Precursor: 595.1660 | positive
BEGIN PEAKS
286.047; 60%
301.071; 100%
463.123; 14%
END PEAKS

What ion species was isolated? [M+H]+
If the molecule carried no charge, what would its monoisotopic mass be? 594.1585
Possible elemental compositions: C27H30O15 (+0.4 ppm), C18H24F2N10O11 (-1.2 ppm), C19H36FN4O10PS2 (-1.2 ppm), C38H24F2N2OS (+1.7 ppm); 451 CHNOPSFCl formulas within 5 ppm
Write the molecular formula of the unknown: C27H30O15
Ontology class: Phenylpropanoids and polyketides > Isoflavonoids
Biosynthetic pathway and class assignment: Shikimates and Phenylpropanoids; Isoflavonoids; Isoflavones
So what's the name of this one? Tectorigenin 7-O-xylosylglucoside
Structure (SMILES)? COc1c(OC2OC(COC3OCC(O)C(O)C3O)C(O)C(O)C2O)cc2occ(-c3ccc(O)cc3)c(=O)c2c1O
Taxonomic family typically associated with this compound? Fabaceae
Instrument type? Orbitrap ID-X
Which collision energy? merged NCE 15/20/60
